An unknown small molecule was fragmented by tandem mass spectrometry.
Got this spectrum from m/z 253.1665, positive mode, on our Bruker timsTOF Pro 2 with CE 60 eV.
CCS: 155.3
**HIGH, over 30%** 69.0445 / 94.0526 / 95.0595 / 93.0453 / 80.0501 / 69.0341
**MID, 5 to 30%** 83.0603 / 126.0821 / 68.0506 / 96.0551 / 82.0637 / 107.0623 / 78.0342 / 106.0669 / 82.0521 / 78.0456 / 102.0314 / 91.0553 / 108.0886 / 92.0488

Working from [M+H]+: M = 253.1665 - 1.0073 = 252.1592 Da.
Of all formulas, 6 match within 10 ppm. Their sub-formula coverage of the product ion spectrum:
C9H21FN4O3 -2.2 ppm, 17%
C12H20N4O2 +2.4 ppm, 72%
C10H25N2O3P -4.2 ppm, 19%
C11H24O6 +7.7 ppm, 1%
Scoring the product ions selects C12H20N4O2 (mass error +2.4 ppm, RDBE 5).
Going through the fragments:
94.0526 C5H6N2+, loss of C7H15N2O2
93.0453 C5H5N2+, loss of C7H16N2O2
80.0501 C5H6N+, loss of C7H15N3O2
69.0341 C4H5O+, loss of C8H16N4O
68.0506 C4H6N+, loss of C8H15N3O2
Substructures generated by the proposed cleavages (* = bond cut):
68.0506 *NC1CC(*)C1
Pretty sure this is CCOC1CC(NC2COCC2n2ccnn2)C1 - formula checks out as C12H20N4O2.
